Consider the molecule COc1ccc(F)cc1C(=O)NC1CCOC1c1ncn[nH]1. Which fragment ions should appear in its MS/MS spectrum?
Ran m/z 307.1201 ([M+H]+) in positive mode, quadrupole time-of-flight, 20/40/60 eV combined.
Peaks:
153.035	100
307.121	33
110.017	17
95.029	15
138.012	6
97.045	3
289.110	3
138.067	2
82.021	2
Ion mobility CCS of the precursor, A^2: 166.3
